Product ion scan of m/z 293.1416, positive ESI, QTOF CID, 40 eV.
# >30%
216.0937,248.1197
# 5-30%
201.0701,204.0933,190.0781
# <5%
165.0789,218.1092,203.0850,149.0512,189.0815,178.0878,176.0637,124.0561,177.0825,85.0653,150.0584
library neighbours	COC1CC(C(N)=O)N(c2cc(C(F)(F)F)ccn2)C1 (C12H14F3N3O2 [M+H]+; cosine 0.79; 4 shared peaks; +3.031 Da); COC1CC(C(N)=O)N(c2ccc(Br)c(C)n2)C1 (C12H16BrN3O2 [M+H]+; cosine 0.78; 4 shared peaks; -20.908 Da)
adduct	[M+H]+
formula	C14H17FN4O2
fragments	248.1197 C13H15FN3O+, 216.0937 C12H11FN3+, 204.0933 C11H11FN3+, 190.0781 C10H9FN3+
smiles	COC1CC(C(N)=O)N(c2nc3c(F)cccc3n2C)C1
name	(2S,4S)-1-(4-fluoro-1-methyl-1H-1,3-benzodiazol-2-yl)-4-methoxypyrrolidine-2-carboxamide
